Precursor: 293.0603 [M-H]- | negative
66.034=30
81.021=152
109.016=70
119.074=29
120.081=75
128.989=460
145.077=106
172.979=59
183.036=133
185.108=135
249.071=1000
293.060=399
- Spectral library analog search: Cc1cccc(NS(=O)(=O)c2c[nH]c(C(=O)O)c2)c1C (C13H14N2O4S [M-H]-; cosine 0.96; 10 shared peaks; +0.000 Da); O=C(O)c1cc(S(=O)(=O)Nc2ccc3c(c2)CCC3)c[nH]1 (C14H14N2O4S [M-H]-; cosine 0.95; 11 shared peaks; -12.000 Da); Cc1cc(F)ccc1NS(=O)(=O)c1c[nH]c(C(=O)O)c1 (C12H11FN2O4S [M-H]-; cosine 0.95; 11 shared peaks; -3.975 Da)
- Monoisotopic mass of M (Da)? 294.0674
- Elemental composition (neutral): C13H14N2O4S
- Annotate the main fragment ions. 249.071 C12H13N2O2S-; 183.036 C8H9NO2S-; 172.979 C5H3NO4S-; 128.989 C4H3NO2S-; 120.081 C8H10N-; 109.016 C5H3NO2-; 66.034 C4H4N-
- Which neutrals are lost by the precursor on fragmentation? CO2 (carbon dioxide) to 249.071
- Predicted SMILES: Cc1ccc(C)c(NS(=O)(=O)c2c[nH]c(C(=O)O)c2)c1
- Instrument: Bruker timsTOF Pro 2
- CE: stepped 20/40/60 eV
- CCS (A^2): 237.6
